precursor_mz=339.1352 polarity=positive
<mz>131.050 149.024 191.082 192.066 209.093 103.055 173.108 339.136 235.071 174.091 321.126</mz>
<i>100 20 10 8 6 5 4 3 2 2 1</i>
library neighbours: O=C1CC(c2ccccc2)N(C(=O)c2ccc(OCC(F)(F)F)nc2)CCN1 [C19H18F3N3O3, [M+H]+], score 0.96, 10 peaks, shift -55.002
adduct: [M+H]+
formula: C19H18N2O4
precursor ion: C19H19N2O4+
fragments: 209.093 C10H13N2O3+; 192.066 C10H10NO3+; 191.082 C10H11N2O2+; 149.024 C8H5O3+; 131.050 C9H7O+
groups: carboxylic acid; amide; lactam; benzene ring
smiles: O=C1CC(c2ccccc2)N(C(=O)c2ccc(C(=O)O)cc2)CCN1
name: 4-(5-oxo-7-phenyl-1,4-diazepane-1-carbonyl)benzoic acid
instrument: Bruker timsTOF Pro 2
collision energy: 20 eV
